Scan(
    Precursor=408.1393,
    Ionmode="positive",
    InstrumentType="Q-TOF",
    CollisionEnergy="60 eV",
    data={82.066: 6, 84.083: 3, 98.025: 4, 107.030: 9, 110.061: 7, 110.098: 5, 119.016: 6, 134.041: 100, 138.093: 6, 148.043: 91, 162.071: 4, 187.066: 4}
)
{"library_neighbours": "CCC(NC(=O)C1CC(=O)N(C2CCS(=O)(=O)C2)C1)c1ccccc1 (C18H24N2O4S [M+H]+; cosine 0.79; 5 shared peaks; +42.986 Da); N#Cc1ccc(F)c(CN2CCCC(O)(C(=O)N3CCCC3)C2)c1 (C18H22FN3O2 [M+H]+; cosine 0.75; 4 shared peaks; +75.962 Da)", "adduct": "[M+H]+", "neutral_mass": "407.1315", "formula": "C19H22FN3O4S", "fragments": "148.043 C5H10NO2S+; 134.041 C8H5FN+; 107.030 C7H4F+", "rdbe": "10", "smiles": "CCN(Cc1ccc(C#N)cc1F)C(=O)C1CC(=O)N(C2CCS(=O)(=O)C2)C1", "name": "N-[(4-cyano-2-fluorophenyl)methyl]-1-(1,1-dioxo-1lambda6-thiolan-3-yl)-N-ethyl-5-oxopyrrolidine-3-carboxamide"}
